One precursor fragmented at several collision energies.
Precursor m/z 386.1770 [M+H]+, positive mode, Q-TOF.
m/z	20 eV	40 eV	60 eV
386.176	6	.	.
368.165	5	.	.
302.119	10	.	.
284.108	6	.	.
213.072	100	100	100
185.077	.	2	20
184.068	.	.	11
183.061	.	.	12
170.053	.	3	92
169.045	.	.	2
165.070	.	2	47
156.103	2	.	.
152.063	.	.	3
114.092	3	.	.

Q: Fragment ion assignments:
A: 213.072 C14H10FO+, 185.077 C13H10F+, 184.068 C13H9F+, 183.061 C13H8F+, 170.053 C12H7F+, 165.070 C13H9+
Q: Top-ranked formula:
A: C22H24FNO4
Q: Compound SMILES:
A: Cc1ccc(-c2ccc(C(=O)N(CCC(=O)O)C3CCOCC3)c(F)c2)cc1
